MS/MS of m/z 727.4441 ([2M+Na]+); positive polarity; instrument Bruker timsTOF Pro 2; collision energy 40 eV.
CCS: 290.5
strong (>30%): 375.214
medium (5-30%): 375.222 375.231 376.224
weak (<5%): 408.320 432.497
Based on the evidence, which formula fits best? C21H28N4O.
